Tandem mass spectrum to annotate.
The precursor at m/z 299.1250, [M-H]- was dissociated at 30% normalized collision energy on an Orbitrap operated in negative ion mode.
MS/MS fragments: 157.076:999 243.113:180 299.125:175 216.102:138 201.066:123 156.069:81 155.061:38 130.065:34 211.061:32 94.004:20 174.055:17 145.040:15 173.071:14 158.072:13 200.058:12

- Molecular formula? C14H16N6O2
- Putative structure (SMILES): CC1=C(C(=O)OC(C)C)C(c2cccnc2)n2nnnc2N1
- Name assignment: isopropyl 5-methyl-7-(3-pyridinyl)-4,7-dihydrotetraazolo[1,5-a]pyrimidine-6-carboxylate
